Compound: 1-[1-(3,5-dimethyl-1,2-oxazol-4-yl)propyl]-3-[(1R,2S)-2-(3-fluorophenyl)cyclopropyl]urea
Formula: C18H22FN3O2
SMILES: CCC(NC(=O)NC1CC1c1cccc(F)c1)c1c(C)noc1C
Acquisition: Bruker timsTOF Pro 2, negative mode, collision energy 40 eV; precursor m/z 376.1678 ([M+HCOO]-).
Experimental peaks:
MZ	RA
75.025	9
78.035	3
95.030	80
96.045	29
133.046	5
148.056	100
150.072	76
162.035	4
166.065	7
166.069	7
174.071	4
193.075	5
193.079	4
